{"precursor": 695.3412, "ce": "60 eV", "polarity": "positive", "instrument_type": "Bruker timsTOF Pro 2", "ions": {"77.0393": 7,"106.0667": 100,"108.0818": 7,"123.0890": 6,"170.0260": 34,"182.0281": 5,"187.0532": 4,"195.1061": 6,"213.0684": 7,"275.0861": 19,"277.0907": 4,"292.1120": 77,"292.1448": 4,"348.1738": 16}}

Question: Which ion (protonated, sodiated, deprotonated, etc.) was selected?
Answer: [2M+H]+
Question: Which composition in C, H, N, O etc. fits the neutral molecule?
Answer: C18H25N3O2S
Question: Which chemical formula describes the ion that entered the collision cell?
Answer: C36H51N6O4S2+
Question: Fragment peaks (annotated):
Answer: 348.1738 C18H26N3O2S+, 213.0684 C9H13N2O2S+, 187.0532 C7H11N2O2S+, 170.0260 C7H8NO2S+, 108.0818 C7H10N+, 106.0667 C7H8N+, 77.0393 C6H5+
Question: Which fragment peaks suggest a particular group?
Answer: 77.0393 = phenyl
Question: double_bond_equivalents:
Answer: 8
Question: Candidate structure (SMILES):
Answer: CC(NCc1ccccc1S(=O)(=O)NC(C)(C)C)c1ccncc1
